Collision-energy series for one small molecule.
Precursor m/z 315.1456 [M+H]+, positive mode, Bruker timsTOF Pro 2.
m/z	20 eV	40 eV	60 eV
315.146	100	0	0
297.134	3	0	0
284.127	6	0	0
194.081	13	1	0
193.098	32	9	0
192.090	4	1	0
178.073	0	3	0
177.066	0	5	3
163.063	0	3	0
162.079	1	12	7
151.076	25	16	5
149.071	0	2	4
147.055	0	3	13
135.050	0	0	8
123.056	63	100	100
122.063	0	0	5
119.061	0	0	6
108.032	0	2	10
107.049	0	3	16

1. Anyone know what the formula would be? C16H18N4O3
2. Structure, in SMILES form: CCc1cc(-c2nc(Cc3ccc(OC)c(OC)c3)no2)n[nH]1
